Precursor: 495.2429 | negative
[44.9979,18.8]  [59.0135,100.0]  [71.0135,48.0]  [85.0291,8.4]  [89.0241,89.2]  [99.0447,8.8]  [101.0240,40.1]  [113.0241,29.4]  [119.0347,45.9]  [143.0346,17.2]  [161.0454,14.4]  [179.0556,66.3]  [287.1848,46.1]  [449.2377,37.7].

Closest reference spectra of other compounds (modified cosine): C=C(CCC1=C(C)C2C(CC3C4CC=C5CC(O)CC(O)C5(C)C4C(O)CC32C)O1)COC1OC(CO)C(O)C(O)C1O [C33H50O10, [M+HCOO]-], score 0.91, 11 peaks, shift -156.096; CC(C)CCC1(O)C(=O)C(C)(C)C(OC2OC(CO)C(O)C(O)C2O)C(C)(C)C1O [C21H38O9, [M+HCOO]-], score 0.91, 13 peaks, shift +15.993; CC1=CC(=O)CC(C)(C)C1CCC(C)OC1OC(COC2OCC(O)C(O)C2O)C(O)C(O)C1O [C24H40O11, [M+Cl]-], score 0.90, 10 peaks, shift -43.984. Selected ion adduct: [M+HCOO]-. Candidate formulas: C26H34N4OS (-1.4 ppm), C15H31FN10O5 (-3.5 ppm), C21H38O10 (-4.0 ppm); 59 CHNOPSFCl formulas within 5 ppm. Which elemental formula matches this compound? C21H38O10. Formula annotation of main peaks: 287.1848 C15H27O5-; 179.0556 C6H11O6-; 89.0241 C3H5O3-; 71.0135 C3H3O2-; 59.0135 C2H3O2-. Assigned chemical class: Lipids and lipid-like molecules > Prenol lipids > Terpene glycosides. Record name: Dictamnoside D. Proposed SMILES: CC(C)(O)C1CCC2(CO)C(O)CCC(C)(O)C2C1OC1OC(CO)C(O)C(O)C1O. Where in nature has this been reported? Dictamnus dasycarpus. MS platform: Orbitrap ID-X. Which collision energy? merged NCE 20/30/60.
